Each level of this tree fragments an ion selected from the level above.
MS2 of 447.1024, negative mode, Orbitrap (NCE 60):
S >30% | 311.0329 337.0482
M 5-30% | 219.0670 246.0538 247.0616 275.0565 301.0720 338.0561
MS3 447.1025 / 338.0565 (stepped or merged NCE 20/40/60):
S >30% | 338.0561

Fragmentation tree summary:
C24H17ClFN4O2-, minus C7H6F gives C17H11ClN4O2-
adduct	[M-H]-
formula	C24H18ClFN4O2
class	Organoheterocyclic compounds > Diazanaphthalenes > Benzodiazines
smiles	C=CC(=O)Nc1ccc2ncnc(Nc3ccc(OCc4cccc(F)c4)c(Cl)c3)c2c1
name	Allitinib
